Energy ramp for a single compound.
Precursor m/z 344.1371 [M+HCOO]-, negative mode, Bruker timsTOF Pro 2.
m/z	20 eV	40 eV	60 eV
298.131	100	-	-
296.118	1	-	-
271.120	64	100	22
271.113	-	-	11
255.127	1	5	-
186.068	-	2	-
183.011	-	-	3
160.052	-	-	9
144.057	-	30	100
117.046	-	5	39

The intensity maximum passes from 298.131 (C15H16N5O2-) at low energy to 144.057 (C8H6N3-) at high energy.
Peak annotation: 298.131 C15H16N5O2-; 271.120 C14H15N4O2-; 144.057 C8H6N3-; 117.046 C7H5N2-
What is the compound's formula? C15H17N5O2
SMILES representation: NC(=O)C1CCCN(C(=O)c2ccc(-n3cnnc3)cc2)C1
